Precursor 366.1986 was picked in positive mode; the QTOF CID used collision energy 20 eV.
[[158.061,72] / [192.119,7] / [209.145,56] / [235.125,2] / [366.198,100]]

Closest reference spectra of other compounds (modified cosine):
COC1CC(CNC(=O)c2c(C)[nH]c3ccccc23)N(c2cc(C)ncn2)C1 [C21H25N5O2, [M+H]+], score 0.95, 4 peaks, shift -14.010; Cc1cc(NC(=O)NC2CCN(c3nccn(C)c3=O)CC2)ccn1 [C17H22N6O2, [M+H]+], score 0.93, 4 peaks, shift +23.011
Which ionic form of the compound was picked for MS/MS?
[M+H]+
Formula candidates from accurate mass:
C13H27N5O7 (+0.8 ppm), C22H24FN3O (+2.7 ppm), C15H29FN3O4P (+9.2 ppm); 42 CHNOPSFCl formulas within 10 ppm
Deduce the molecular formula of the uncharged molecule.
C22H24FN3O
Top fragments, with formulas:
209.145 C12H18FN2+, 192.119 C12H15FN+, 158.061 C10H8NO+
Top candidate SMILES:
c1ccc(F)c(CN2CCC(NC(=O)c3c(C)[nH]c4ccccc34)CC2)c1
